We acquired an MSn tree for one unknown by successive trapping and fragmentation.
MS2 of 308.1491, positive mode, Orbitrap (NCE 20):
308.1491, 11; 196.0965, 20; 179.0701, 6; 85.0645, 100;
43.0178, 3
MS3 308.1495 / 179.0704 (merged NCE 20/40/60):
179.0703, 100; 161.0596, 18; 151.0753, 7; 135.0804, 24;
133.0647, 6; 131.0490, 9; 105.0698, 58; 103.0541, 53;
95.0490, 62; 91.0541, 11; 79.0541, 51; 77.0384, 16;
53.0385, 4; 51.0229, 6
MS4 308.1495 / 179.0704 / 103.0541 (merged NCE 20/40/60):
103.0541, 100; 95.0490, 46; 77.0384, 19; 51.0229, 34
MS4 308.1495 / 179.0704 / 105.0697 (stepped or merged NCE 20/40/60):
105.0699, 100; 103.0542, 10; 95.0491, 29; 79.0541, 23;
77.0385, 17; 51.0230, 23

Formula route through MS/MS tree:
C16H22NO5+, minus C6H11NO2 gives C10H11O3+, minus C2H4O3 gives C8H7+
C16H22NO5+, minus C6H11NO2 gives C10H11O3+, minus C2H2O3 gives C8H9+
ADDUCT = [M+H]+
FORMULA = C16H21NO5
SMILES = O=C(NCCc1ccc(C(=O)O)cc1OC)C1(C)CCCO1
